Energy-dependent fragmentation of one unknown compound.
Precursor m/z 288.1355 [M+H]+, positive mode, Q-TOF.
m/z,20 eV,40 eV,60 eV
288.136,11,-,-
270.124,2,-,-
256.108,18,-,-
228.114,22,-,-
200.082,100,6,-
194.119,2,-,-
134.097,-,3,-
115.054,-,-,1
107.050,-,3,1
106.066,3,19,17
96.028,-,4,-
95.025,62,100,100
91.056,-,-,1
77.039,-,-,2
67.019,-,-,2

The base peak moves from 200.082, C11H10N3O+, at the lowest energy to 95.025, C4H3N2O+, at the highest.
FRAGMENTS: 256.108 C14H14N3O2+, 228.114 C13H14N3O+, 200.082 C11H10N3O+, 106.066 C7H8N+, 95.025 C4H3N2O+
FORMULA: C15H17N3O3
SMILES: COC(=O)C(C)Cc1ccc(NC(=O)c2cc[nH]n2)cc1
